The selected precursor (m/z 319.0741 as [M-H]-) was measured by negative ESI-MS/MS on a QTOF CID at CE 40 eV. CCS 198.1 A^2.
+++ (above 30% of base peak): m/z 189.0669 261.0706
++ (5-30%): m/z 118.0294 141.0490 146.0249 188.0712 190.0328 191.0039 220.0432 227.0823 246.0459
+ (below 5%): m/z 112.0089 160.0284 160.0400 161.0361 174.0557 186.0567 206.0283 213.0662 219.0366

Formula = C15H16N2O4S
Groups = carboxylic acid; amide; benzene ring; thiazole
Smiles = CCN(C(=O)c1cccc(OCC(=O)O)c1)c1nc(C)cs1
Name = 2-{3-[ethyl(4-methyl-1,3-thiazol-2-yl)carbamoyl]phenoxy}acetic acid
